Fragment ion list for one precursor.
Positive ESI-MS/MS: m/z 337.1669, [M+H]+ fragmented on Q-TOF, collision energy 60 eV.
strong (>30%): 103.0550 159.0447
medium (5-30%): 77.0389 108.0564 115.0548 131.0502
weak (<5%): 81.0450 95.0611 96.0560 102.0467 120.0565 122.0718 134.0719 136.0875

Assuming [M+H]+, subtracting the adduct gives 337.1669 - 1.0073 = 336.1596 Da for the neutral.
Accurate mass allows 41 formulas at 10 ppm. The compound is C19H20N4O2 (+3.0 ppm, 12 rings plus double bonds).
Interpretation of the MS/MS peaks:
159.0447 C10H7O2+, loss of C9H14N4
134.0719 C7H8N3+, loss of C12H13NO2
131.0502 C9H7O+, loss of C10H14N4O
122.0718 C6H8N3+, loss of C13H13NO2
120.0565 C6H6N3+, loss of C13H15NO2
115.0548 C9H7+, loss of C10H14N4O2
108.0564 C5H6N3+, loss of C14H15NO2
103.0550 C8H7+, loss of C11H14N4O2
77.0389 C6H5+, loss of C13H16N4O2; phenyl
The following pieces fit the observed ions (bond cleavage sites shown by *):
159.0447 *C(=O)c1oc2ccccc2c1C
131.0502 *c1oc2ccccc2c1C
Confirmed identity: 1-(3-methyl-1-benzofuran-2-carbonyl)-4-(pyridazin-3-yl)-1,4-diazepane, C19H20N4O2, c1cccc2oc(C(=O)N3CCCN(c4cccnn4)CC3)c(C)c12
